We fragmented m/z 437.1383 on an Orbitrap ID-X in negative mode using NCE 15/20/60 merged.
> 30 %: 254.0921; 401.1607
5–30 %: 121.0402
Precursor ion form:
[M+Cl]-
Monoisotopic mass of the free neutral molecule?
402.1692
Empirical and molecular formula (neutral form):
C23H22N4O3
Predicted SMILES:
CC(NC(=O)c1cn(C)c2c(=O)n(Cc3ccccc3)c(=O)[nH]c12)c1ccccc1
